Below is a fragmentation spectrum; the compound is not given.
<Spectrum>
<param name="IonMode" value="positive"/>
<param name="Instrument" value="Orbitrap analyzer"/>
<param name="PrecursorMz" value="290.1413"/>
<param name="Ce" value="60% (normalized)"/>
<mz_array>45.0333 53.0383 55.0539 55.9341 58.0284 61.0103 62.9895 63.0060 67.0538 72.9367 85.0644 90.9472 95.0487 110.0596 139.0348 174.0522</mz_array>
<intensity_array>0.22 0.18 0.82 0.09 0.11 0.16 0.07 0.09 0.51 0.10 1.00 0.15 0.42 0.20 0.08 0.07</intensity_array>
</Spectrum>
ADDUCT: [M+H]+
FORMULA: C13H23NO4S
SMILES: C1(C(=O)N(C)C2CC(OC)C2)(S(C)(=O)=O)CCCC1
